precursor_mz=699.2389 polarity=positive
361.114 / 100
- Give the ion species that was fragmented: [2M+Na]+
- MolecularFormula: C17H17F3N2O2
- Instrument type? Bruker timsTOF Pro 2
- Collision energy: 20 eV
- Collision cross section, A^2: 248.7
